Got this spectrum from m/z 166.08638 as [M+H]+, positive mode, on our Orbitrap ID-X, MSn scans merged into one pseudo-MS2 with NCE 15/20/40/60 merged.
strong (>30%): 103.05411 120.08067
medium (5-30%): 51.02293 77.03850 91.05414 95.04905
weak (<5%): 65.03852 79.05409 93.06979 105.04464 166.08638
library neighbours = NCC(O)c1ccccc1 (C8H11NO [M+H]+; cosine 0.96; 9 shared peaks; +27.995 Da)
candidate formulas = C9H11NO2 (+0.8 ppm)
formula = C9H11NO2
fragments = 120.08067 C8H10N+; 103.05411 C8H7+; 93.06979 C7H9+; 91.05414 C7H7+; 77.03850 C6H5+
neutral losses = CH2O2 (formic acid (or H2O + CO)) to 120.08067; C2H5NO2 (glycine) to 91.05414
diagnostic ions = 120.08067 = phenylalanine immonium, 91.05414 = benzyl/tropylium, 77.03850 = phenyl
rdbe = 5
groups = carboxylic acid, primary amine, benzene ring
smiles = c1(CC(N)C(=O)O)ccccc1
name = phenylalanine
reported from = Caenorhabditis elegans, Escherichia coli, Atractylodes lancea and 26 more
